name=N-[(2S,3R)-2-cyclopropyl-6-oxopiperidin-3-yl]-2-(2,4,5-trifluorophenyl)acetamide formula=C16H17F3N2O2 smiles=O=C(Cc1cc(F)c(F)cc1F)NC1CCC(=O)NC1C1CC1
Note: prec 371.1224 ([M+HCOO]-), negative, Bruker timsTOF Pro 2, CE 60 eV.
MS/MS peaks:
dominant (>30%): [125.019 [C7H3F2-] / 145.026 [C7H4F3-] / 167.019 [C8H3F2NO-] / 168.027 [C8H4F2NO-]]
intermediate (5-30%): [85.009 / 105.016 / 125.025 / 145.023]
Collision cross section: 180.7
